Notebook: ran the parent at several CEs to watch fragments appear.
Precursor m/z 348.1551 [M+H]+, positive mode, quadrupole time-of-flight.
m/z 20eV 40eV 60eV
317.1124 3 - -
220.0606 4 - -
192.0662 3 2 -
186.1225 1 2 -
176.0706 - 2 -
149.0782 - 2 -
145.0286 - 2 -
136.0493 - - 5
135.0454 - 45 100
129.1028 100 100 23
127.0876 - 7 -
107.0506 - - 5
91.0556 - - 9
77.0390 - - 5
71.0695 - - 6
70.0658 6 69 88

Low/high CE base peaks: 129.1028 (C6H13N2O+) / 135.0454 (C8H7O2+).
{"fragments": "135.0454 C8H7O2+, 129.1028 C6H13N2O+, 70.0658 C4H8N+", "formula": "C17H21N3O5", "smiles": "CNC(=O)C1CCCN1C(=O)CNC(=O)Cc1cccc(C(=O)O)c1", "name": "3-[({2-[2-(methylcarbamoyl)pyrrolidin-1-yl]-2-oxoethyl}carbamoyl)methyl]benzoic acid"}
